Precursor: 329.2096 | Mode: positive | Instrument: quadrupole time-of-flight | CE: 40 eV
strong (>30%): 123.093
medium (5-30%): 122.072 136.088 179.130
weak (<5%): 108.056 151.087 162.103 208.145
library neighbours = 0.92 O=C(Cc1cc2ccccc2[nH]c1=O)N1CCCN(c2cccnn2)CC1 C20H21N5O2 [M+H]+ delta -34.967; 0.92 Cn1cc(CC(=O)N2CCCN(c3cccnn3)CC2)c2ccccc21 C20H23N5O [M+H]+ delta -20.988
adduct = [M+H]+
neutral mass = 328.2012
candidate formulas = C17H24N6O (+3.5 ppm), C19H30F2S (-4.0 ppm), C19H33ClS (+9.7 ppm); 23 CHNOPSFCl formulas within 10 ppm
formula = C17H24N6O
smiles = Cc1nn(C)c(C)c1CC(=O)N1CCCN(c2cccnn2)CC1
name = 1-[4-(pyridazin-3-yl)-1,4-diazepan-1-yl]-2-(1,3,5-trimethyl-1H-pyrazol-4-yl)ethan-1-one
